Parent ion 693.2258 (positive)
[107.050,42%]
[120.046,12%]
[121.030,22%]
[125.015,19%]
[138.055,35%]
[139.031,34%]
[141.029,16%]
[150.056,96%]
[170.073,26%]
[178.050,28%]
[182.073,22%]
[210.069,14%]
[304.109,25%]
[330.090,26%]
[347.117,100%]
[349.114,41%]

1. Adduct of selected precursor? [2M+H]+
2. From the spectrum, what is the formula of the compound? C18H19ClN2O3
3. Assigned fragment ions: 150.056 C8H8NO2+, 138.055 C7H8NO2+, 107.050 C7H7O+
4. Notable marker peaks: 125.015 = chlorobenzyl
5. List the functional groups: amide; benzene ring; aryl chloride
6. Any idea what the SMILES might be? NC(=O)c1ccc(OCC(=O)NCCCc2ccc(Cl)cc2)cc1
7. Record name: 4-({[3-(4-chlorophenyl)propyl]carbamoyl}methoxy)benzamide
8. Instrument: Bruker timsTOF Pro 2
9. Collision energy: 60 eV
10. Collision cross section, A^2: 249.0
